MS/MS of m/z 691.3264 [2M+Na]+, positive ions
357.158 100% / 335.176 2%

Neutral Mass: 334.1681
Formula: C21H22N2O2
Fragments: 357.158 C21H22N2NaO2+
Smiles: O=C(C1CCCN1C(=O)Cc1ccccc1)N1CCc2ccccc21
Instrument: Bruker timsTOF Pro 2
Collision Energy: stepped 20/40/60 eV
Ccs: 245.1
